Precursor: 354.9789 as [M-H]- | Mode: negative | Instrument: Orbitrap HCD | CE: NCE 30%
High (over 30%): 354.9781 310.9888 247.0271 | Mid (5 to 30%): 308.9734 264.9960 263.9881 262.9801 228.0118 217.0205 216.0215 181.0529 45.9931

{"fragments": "310.9888 C12H8ClN2O4S-; 308.9734 C12H6ClN2O4S-; 264.9960 C12H8ClNO2S-; 263.9881 C12H7ClNO2S-; 228.0118 C12H6NO2S-; 45.9931 NO2-", "formula": "C13H9ClN2O6S", "rdbe": "10", "class": "Benzenoids > Benzene and substituted derivatives > Sulfanilides", "smiles": "O=C(O)c1ccccc1NS(=O)(=O)c1ccc(Cl)c([N+](=O)[O-])c1"}
